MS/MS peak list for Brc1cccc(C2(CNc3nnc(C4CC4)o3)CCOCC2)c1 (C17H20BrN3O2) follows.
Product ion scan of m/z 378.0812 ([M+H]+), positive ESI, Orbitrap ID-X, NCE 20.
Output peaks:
{378.0809, 1.00} {235.0112, 0.03} {206.9800, 0.03} {156.0928, 0.04} {138.0658, 0.02} {126.0656, 0.49} {109.0392, 0.02} {42.0099, 0.02}
